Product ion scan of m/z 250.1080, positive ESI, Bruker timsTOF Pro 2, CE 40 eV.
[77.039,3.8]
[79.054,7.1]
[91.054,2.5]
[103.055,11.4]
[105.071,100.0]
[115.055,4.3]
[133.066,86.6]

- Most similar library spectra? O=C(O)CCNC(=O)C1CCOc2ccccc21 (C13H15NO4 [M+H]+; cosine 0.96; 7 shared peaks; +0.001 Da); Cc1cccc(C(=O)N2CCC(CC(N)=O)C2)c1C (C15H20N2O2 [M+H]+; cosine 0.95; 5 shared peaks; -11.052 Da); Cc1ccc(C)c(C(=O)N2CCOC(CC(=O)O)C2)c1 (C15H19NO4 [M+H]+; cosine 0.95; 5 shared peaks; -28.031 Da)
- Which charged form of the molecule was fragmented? [M+H]+
- Which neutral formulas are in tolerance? C13H15NO4 (+2.5 ppm), C14H11N5 (-2.9 ppm), C8H15F4NO3 (+7.7 ppm); 10 CHNOPSFCl formulas within 10 ppm
- MolecularFormula: C13H15NO4
- What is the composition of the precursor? C13H16NO4+
- Main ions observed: 133.066 C9H9O+; 105.071 C8H9+; 103.055 C8H7+
- Which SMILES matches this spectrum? O=C(O)CCNC(=O)C1COc2ccccc2C1
